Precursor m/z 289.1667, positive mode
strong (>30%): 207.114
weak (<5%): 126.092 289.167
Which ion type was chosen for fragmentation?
[M+H]+
Best-fit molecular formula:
C15H20N4O2
Assign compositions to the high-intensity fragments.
207.114 C11H15N2O2+
Name:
1-(3-methyl-1,2-oxazole-5-carbonyl)-2-[(4-methyl-1H-pyrazol-1-yl)methyl]piperidine
In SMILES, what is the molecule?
Cc1cnn(CC2CCCCN2C(=O)c2cc(C)no2)c1
MS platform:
Bruker timsTOF Pro 2
Energy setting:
20 eV
Collision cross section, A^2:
169.2
